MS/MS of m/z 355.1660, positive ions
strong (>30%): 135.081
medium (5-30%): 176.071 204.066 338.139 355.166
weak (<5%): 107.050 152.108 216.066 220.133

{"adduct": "[M+H]+", "formula": "C20H22N2O4", "fragments": "338.139 C20H20NO4+; 204.066 C11H10NO3+; 135.081 C9H11O+", "neutral_losses": "H3N (ammonia) to 338.139", "groups": "amide, benzene ring", "smiles": "CCOc1cccc(CNC(=O)CCCn2c(=O)oc3ccccc32)c1", "instrument": "Bruker timsTOF Pro 2", "collision_energy": "20 eV", "ccs": "192.5"}
